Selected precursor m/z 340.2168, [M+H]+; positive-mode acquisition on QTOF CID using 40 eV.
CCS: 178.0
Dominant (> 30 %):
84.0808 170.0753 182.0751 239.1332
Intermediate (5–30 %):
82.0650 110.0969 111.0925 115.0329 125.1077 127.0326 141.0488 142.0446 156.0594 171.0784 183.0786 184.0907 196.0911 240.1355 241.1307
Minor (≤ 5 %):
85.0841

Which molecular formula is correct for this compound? C16H29N5OS
What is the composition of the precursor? C16H30N5OS+
Which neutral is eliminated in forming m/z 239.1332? C5H11NO
How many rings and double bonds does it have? 5
In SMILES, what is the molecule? CCc1nsc(N2CCCN(C(C)C(=O)NC(C)(C)C)CC2)n1
